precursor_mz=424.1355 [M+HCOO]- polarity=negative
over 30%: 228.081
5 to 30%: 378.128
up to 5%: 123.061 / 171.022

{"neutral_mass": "379.1366", "formula": "C18H22FN3O3S", "fragments": "378.128 C18H21FN3O3S-; 228.081 C9H14N3O2S-", "neutral_losses": "CH2O2 (formic acid from the adduct) to 378.128", "groups": "amide; sulfone; benzene ring; pyrazole; aryl fluoride", "smiles": "Cc1ccc(F)c(CC(=O)N2CCCS(=O)(=O)CC2c2cnn(C)c2)c1", "instrument": "Bruker timsTOF Pro 2", "collision_energy": "stepped 20/40/60 eV", "ccs": "194.8"}
